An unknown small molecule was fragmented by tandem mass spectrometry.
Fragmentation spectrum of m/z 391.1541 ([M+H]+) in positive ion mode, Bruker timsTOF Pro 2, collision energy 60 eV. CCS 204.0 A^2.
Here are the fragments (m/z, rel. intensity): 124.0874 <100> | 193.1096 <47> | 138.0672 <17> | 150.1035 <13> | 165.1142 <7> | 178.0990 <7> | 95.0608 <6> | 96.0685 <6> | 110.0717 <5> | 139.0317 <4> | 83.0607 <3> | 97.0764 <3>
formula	C19H23ClN4O3
smiles	Cc1cc(N2CCC(NC(=O)COc3cc(C)c(Cl)c(C)c3)C2=O)n(C)n1
